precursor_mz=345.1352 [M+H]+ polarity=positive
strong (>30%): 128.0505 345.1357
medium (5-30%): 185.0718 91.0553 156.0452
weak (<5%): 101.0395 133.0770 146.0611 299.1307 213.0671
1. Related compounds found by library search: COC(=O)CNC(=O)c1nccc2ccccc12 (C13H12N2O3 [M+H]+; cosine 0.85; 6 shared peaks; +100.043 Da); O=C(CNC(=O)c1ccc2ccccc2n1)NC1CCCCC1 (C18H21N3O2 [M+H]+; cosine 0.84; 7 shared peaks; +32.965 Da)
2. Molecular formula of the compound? C20H16N4O2
3. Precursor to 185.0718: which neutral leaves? C9H8N2O
4. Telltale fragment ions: 91.0553 = benzyl/tropylium
5. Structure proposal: O=C(NCc1nc(Cc2ccccc2)no1)c1ccc2ccccc2n1
6. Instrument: Bruker timsTOF Pro 2
7. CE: 20/40/60 eV combined
8. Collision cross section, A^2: 184.6
